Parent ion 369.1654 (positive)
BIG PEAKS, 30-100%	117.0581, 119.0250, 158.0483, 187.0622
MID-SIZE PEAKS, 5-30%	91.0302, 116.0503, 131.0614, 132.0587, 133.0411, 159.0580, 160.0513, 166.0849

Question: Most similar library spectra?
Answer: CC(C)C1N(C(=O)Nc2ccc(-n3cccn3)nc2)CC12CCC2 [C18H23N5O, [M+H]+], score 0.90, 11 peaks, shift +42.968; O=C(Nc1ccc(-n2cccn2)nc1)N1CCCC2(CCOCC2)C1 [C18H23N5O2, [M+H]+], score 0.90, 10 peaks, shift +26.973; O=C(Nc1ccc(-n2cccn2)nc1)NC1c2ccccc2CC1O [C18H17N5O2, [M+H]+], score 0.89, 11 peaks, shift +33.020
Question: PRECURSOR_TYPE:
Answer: [M+H]+
Question: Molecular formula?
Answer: C16H19F3N6O
Question: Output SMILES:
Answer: O=C(NCC1CCN(CC(F)(F)F)C1)Nc1ccc(-n2cccn2)nc1
Question: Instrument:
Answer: Bruker timsTOF Pro 2
Question: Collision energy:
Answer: 60 eV
Question: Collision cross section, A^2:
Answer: 186.9
